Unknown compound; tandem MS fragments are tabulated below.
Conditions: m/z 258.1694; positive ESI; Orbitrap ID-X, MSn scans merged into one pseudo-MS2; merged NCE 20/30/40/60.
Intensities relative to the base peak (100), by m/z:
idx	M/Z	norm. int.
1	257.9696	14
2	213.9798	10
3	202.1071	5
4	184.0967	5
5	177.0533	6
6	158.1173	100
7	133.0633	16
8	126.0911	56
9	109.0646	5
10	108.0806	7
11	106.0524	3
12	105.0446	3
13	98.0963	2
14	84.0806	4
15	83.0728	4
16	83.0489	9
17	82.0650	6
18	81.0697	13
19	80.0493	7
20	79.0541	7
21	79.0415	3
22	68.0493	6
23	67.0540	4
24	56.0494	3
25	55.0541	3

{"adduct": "[M+H]+", "formula": "C13H23NO4", "smiles": "C(C)(C)(C)OC(=O)N1CCCC(CC(=O)OC)C1"}
